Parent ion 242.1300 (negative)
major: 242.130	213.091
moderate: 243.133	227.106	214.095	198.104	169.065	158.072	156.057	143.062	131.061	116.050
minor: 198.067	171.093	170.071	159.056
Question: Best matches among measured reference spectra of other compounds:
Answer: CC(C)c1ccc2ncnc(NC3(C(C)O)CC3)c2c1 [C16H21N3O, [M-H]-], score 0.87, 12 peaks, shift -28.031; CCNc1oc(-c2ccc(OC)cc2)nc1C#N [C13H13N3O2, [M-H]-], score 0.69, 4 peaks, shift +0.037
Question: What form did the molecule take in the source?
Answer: [M-H]-
Question: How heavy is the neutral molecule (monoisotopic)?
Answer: 243.1372
Question: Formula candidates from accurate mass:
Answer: C14H17N3O (+0.5 ppm), C6H19ClFN7 (-0.7 ppm), C12H22NO2P (-6.3 ppm), C7H14FN9 (+6.8 ppm); 8 CHNOPSFCl formulas within 10 ppm
Question: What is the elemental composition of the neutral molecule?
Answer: C14H17N3O
Question: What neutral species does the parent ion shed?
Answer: CH3 (a methyl radical) to 227.106
Question: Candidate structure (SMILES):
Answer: Cc1ccc2ncnc(NC3(C(C)O)CC3)c2c1
Question: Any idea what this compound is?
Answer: 1-{1-[(6-methylquinazolin-4-yl)amino]cyclopropyl}ethan-1-ol
Question: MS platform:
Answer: Bruker timsTOF Pro 2
Question: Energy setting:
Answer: 20/40/60 eV combined
Question: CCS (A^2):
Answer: 159.4
